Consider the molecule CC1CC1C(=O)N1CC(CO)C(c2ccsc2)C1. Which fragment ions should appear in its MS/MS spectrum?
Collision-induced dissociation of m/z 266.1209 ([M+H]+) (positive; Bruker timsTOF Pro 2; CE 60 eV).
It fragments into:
77.039/17 79.055/10 83.050/15 91.054/12 97.012/100 103.055/14 104.063/5 105.071/7 109.012/4 111.027/4 115.055/45 121.011/6 123.027/20 134.019/54 137.043/5 147.028/6
CCS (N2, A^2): 163.2
